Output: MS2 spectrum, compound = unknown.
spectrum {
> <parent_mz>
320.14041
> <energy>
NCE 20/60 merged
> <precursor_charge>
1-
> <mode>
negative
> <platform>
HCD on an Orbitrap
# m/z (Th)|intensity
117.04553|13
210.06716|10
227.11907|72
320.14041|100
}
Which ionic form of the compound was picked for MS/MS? [M-H]-
How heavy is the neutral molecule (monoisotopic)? 321.1477
Precursor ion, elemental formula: C19H18N3O2-
Which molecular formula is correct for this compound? C19H19N3O2
How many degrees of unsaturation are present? 12
Which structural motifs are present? amide, benzene ring, pyridine
Structure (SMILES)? O=C(Nc1ccc(-c2nc3ncccc3o2)cc1)C1CCCCC1
Identified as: N-(4-[1,3]oxazolo[4,5-b]pyridin-2-ylphenyl)cyclohexanecarboxamide
